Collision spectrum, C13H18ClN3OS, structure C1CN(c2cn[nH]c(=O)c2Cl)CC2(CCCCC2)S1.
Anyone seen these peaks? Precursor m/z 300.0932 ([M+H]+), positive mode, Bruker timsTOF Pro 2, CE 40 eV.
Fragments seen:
77.039 11
91.054 12 C7H7+
93.070 59 C7H9+
95.086 28 C7H11+
127.058 15 C7H11S+
144.009 11
146.011 18 C4H5ClN3O+
158.012 84 C5H5ClN3O+
172.028 17 C6H7ClN3O+
175.969 37
204.000 100 C6H7ClN3OS+
300.093 30 C13H19ClN3OS+
CCS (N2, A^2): 165.3
